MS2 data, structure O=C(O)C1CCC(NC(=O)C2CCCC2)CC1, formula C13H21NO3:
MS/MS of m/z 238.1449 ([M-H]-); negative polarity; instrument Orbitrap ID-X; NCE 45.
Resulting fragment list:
194.154 / 1.000
112.076 / 0.656
238.144 / 0.613
142.087 / 0.237
124.076 / 0.125
41.998 / 0.115
113.060 / 0.081
192.139 / 0.061
152.107 / 0.051
125.061 / 0.032
